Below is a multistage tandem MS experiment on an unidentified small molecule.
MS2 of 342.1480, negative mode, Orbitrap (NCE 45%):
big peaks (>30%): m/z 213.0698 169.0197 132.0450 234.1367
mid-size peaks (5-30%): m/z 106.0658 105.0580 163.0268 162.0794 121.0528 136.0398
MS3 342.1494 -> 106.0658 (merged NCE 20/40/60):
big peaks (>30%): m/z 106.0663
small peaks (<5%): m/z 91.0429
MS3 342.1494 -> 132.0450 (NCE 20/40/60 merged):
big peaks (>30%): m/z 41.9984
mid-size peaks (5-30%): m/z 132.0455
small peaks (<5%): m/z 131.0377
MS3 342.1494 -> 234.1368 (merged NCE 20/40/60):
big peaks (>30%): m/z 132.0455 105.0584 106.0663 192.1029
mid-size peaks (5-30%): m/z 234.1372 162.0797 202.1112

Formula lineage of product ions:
C15H24N3O4S- -(C8H16N2O4S)-> C7H8N-
C15H24N3O4S- -(C7H18N2O3S)-> C8H6NO-
C15H24N3O4S- -(C2H6NO2S)-> C13H18N2O2-
- How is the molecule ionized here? [M-H]-
- Chemical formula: C15H25N3O4S
- Please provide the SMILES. COCCCN(C)C(=O)Nc1ccc(S(=O)(=O)N(C)C)c(C)c1
